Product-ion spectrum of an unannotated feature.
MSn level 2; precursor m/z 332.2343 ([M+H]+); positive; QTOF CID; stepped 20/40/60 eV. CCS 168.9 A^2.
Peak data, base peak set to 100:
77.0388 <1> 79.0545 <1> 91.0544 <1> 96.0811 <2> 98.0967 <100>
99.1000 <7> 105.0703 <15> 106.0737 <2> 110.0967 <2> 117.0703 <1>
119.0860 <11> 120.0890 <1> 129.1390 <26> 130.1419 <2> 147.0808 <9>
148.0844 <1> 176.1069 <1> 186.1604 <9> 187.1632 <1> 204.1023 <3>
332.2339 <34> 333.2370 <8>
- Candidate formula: C19H29N3O2
- Inferred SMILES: CNCC1CCN(C(=O)CNC(=O)CCc2ccc(C)cc2)CC1
